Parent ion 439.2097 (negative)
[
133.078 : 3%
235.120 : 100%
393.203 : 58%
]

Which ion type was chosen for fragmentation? [M+HCOO]-
Possible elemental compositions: C21H26N6O2 (-0.6 ppm), C18H35O7P (-1.4 ppm), C16H27ClN10 (+1.6 ppm), C26H28F2O (+1.7 ppm), C16H29F3N6S (-2.9 ppm); 67 CHNOPSFCl formulas within 10 ppm
Deduce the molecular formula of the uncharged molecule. C21H26N6O2
Which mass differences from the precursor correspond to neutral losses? CH2O2 (formic acid from the adduct) to 393.203
Present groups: amide; benzene ring; imidazole; pyrazole
Structure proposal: CC(=O)NCC1CCn2ncc(C(=O)NCCc3nc4ccccc4n3C)c2C1
Instrument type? Bruker timsTOF Pro 2
Collision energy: 20 eV
CCS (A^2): 208.4
